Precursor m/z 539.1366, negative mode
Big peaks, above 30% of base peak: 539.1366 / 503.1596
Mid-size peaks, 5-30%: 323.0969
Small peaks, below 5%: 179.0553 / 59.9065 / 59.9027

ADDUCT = [M+Cl]-
FORMULA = C18H32O16
FRAGMENTS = 503.1596 C18H31O16-; 323.0969 C12H19O10-; 179.0553 C6H11O6-
NEUTRAL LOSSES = ClH (hydrogen chloride) to 503.1596
CLASS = Organooxygen compounds / Carbohydrates and carbohydrate conjugates
SMILES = O1C(CO)C(O)C(OC2OC(CO)C(O)C(O)C2O)C1(CO)OC1OC(CO)C(O)C(O)C1O
NAME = Melezitose
INSTRUMENT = Orbitrap ID-X
COLLISION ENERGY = NCE 20
